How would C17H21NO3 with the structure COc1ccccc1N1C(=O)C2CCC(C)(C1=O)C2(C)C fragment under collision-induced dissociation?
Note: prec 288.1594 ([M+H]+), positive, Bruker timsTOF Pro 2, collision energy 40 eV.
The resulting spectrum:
(67.0548) 203;
(69.0699) 111;
(77.0389) 118;
(81.0700) 111;
(92.0501) 87;
(94.0657) 562;
(95.0493) 71;
(109.1019) 999;
(122.0608) 668;
(124.0763) 164;
(135.0323) 761;
(150.0556) 572
